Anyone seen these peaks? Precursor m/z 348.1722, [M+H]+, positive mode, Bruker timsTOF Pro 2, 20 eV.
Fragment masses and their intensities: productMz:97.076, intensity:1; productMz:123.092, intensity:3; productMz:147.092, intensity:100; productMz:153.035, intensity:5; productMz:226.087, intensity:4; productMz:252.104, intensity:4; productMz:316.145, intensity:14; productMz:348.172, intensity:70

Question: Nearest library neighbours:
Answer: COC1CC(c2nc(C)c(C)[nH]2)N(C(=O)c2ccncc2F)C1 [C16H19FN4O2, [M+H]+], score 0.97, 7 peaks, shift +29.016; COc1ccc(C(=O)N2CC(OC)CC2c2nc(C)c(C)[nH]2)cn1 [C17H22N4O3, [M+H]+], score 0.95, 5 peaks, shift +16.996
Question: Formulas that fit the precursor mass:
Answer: C18H22FN3O3 (+1.2 ppm), C9H27FN7O2PS (-5.6 ppm), C15H26FN3O3S (-8.5 ppm); 50 CHNOPSFCl formulas within 10 ppm
Question: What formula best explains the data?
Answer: C18H22FN3O3
Question: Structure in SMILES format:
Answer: COc1cccc(C(=O)N2CC(OC)CC2c2nc(C)c(C)[nH]2)c1F
